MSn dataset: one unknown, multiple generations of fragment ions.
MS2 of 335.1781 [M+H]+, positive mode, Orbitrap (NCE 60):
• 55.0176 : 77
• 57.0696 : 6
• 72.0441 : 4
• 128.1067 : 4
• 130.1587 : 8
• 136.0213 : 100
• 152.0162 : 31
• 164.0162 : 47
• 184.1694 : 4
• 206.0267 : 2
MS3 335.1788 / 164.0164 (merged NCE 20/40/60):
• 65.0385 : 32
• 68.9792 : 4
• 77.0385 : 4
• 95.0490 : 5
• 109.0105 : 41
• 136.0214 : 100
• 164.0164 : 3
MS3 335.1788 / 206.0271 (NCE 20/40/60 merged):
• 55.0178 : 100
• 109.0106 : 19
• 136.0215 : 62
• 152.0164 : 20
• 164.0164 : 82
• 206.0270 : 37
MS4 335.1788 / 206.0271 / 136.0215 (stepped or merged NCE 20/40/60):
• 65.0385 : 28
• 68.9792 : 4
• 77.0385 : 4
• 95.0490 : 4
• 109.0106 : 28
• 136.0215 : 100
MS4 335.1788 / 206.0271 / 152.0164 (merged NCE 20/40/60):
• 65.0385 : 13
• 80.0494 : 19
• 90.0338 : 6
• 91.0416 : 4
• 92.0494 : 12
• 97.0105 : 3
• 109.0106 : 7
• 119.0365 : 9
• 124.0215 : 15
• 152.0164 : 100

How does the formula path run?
C18H27N2O2S+, minus C10H21NO gives C8H6NOS+
C18H27N2O2S+, minus C8H19N gives C10H8NO2S+, minus C3H2O2 gives C7H6NS+
C18H27N2O2S+, minus C8H19N gives C10H8NO2S+, minus C3H2O gives C7H6NOS+
Formula: C18H26N2O2S
Smiles: CCCCN(CCCC)C(=O)CCn1c(=O)sc2ccccc21
